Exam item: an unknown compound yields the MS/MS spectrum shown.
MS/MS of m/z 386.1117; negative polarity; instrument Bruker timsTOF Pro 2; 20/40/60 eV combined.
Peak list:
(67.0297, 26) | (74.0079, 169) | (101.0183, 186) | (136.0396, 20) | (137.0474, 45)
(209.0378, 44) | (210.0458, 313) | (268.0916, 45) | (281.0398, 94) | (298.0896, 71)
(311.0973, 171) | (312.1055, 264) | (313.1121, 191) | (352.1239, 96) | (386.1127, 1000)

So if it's [M-H]-, the molecule itself is 386.1117 + 1.0073 = 387.1190 Da.
At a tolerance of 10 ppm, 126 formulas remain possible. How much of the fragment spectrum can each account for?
C18H21N5OS2 +0.6 ppm, 100%
C13H24F2N3O4PS -0.9 ppm, 95%
C16H23FN3O3PS +2.1 ppm, 95%
C13H16F3N9S -3.0 ppm, 95%
Fragment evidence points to C18H21N5OS2; deviation +0.6 ppm, 11 rings plus double bonds.
Taking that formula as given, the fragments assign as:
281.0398 C10H11N5OS2-, loss of C8H9
268.0916 C15H14N3S-, loss of C3H6N2OS
101.0183 C3H5N2S-, loss of C15H15N3OS
The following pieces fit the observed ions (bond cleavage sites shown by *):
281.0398 *c1sc(NC(=O)N(C)Cc2nnc(C)s2)nc1C
101.0183 *c1nnc(C)s1
So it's Cc1cccc(Cc2sc(NC(=O)N(C)Cc3nnc(C)s3)nc2C)c1, which fits C18H21N5OS2.
